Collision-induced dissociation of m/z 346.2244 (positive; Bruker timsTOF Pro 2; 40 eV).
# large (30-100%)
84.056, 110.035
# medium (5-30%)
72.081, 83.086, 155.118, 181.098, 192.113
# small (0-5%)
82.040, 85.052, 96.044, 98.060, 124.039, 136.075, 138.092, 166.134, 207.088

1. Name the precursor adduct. [M+H]+
2. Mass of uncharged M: 345.2165
3. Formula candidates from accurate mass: C18H27N5O2 (+1.9 ppm), C17H32ClN3O2 (-3.4 ppm), C13H28ClN9 (+4.4 ppm), C16H26F3N5 (+9.0 ppm), C15H28F5N3 (-9.3 ppm); 19 CHNOPSFCl formulas within 10 ppm
4. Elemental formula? C18H27N5O2
5. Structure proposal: C1CCCCC1n1nccc1NC(=O)NCC1CC(=O)N(C2CC2)C1
